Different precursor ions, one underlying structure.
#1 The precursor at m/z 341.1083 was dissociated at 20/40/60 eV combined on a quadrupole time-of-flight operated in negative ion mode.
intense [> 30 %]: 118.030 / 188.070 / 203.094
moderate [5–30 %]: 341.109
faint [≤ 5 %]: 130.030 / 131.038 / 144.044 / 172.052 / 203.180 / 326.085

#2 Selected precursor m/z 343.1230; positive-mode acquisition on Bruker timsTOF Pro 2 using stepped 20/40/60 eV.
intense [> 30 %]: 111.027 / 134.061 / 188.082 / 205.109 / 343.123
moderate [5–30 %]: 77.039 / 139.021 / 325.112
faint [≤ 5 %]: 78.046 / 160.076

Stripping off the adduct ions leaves 342.1156 from 341.1083 as [M-H]-; 342.1157 from 343.1230 as [M+H]+.
1. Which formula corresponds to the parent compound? C17H18N4O2S
2. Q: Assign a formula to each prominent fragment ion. from the [M+H]+ precursor, 325.112 C17H17N4OS+, 205.109 C10H13N4O+, 188.082 C10H10N3O+, 111.027 C6H7S+, 77.039 C6H5+
3. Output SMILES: COc1ccc(-c2nc(CNC(=O)Cc3ccc(C)s3)n[nH]2)cc1
